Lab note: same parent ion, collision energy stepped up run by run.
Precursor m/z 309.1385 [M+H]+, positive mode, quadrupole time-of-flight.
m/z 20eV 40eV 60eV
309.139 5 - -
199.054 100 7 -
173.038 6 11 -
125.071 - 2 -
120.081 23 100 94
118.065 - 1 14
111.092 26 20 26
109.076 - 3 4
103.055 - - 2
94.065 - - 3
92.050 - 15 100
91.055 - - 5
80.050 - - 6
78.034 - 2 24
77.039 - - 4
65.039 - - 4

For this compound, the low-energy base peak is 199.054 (C8H11N2O2S+) and the high-energy base peak is 92.050 (C6H6N+).
Major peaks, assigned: 199.054 C8H11N2O2S+, 120.081 C8H10N+, 118.065 C8H8N+, 111.092 C6H11N2+, 92.050 C6H6N+, 78.034 C5H4N+. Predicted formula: C14H20N4O2S. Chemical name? 1,3,5-trimethyl-N-[(1R)-1-(pyridin-2-yl)propyl]-1H-pyrazole-4-sulfonamide. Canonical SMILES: CCC(NS(=O)(=O)c1c(C)nn(C)c1C)c1ccccn1.
